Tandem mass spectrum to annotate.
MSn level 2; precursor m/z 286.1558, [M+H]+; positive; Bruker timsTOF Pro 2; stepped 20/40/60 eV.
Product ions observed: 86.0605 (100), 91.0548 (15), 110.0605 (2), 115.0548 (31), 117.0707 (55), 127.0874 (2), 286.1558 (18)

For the [M+H]+ case the neutral comes to 286.1558 - 1.0073 = 285.1485 Da.
Exam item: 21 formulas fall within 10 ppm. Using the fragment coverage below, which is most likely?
C7H21FN7O2P +2.4 ppm, 92%
C16H19N3O2 +2.8 ppm, 100%
C9H16FN9O +8.2 ppm, 100%
Coverage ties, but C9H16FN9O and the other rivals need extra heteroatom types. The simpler C16H19N3O2 is right (+2.8 ppm; RDBE 9).
Given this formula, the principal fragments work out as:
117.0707 C9H9+, loss of C7H11N3O2
115.0548 C9H7+, loss of C7H13N3O2
91.0548 C7H7+, loss of C9H13N3O2; benzyl/tropylium
86.0605 C4H8NO+, loss of C12H12N2O
All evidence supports C16H19N3O2 with the connectivity CCc1onc(C)c1NC(=O)NC1Cc2ccccc2C1.
